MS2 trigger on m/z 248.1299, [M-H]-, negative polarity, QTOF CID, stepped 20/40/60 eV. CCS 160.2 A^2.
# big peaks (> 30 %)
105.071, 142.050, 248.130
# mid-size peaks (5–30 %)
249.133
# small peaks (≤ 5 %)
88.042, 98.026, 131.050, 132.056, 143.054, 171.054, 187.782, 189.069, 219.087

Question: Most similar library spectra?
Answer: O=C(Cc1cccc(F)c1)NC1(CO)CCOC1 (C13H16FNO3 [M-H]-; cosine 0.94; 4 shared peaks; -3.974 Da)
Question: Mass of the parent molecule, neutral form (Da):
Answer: 249.1365
Question: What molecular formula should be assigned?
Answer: C14H19NO3
Question: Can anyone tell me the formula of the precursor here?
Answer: C14H18NO3-
Question: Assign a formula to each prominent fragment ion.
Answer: 142.050 C6H8NO3-, 105.071 C8H9-
Question: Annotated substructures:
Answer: amide; alcohol; benzene ring
Question: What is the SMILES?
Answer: Cc1cccc(CC(=O)NCC2(O)CCOC2)c1
